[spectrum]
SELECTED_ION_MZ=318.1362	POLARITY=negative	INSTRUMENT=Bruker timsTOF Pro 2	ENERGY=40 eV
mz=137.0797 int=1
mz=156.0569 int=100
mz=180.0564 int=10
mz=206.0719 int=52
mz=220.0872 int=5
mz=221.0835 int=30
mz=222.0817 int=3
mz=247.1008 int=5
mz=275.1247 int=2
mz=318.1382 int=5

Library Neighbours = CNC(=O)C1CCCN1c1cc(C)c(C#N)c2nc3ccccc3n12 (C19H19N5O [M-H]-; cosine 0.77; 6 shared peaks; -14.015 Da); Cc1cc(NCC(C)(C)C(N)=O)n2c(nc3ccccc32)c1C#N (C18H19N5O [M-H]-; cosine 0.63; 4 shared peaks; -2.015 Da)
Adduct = [M-H]-
Candidate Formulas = C18H17N5O (+0.5 ppm), C12H24F3NO3S (+1.8 ppm), C16H22N3O2P (-4.7 ppm); 32 CHNOPSFCl formulas within 10 ppm
Formula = C18H17N5O
Fragments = 247.1008 C15H11N4-; 221.0835 C13H9N4-; 220.0872 C14H10N3-; 206.0719 C13H8N3-
Smiles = Cc1cc(N2CCCC2C(N)=O)n2c(nc3ccccc32)c1C#N
